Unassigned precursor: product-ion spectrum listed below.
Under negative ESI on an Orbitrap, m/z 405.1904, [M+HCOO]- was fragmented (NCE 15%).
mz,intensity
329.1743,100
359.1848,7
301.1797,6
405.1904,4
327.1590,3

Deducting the [M+HCOO]- adduct from the precursor gives 405.1904 - 44.9982 = 360.1922 Da.
Tolerance 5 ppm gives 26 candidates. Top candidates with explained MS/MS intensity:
C16H29ClN4O3 -1.7 ppm, 100%
C11H26F2N6O5 -3.0 ppm, 100%
C21H28O5 -4.1 ppm, 100%
C12H30FN4O5P -4.4 ppm, 100%
C13H30ClFN4O4 -4.9 ppm, 100%
Candidate C21H28O5 preferred (-4.1 ppm, RDBE 8); candidates such as C16H29ClN4O3 achieve the same coverage only with more heteroatom kinds.
Candidate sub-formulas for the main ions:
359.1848 C21H27O5-, loss of formic acid from the adduct (CH2O2)
329.1743 C20H25O4-, loss of C2H4O3
327.1590 C20H23O4-, loss of C2H6O3
301.1797 C19H25O3-, loss of C3H4O4
Likely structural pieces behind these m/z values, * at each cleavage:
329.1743 *C(=O)C1(O)CCC2C3CCC4=CC(=O)CCC4(C)C3C(=O)CC21C
327.1590 *C(=O)C1(O)CCC2C3CCC4=CC(=O)CCC4(C)C3C(=O)CC21C
301.1797 *C1(O)CCC2C3CCC4=CC(=O)CCC4(C)C3C(=O)CC21C
What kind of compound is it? Lipids and lipid-like molecules > Steroids and steroid derivatives > Hydroxysteroids
Identify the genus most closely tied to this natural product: Homo
We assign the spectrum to cortisone, formula C21H28O5, SMILES CC12CCC(=O)C=C1CCC1C2C(=O)CC2(C)C1CCC2(O)C(=O)CO.
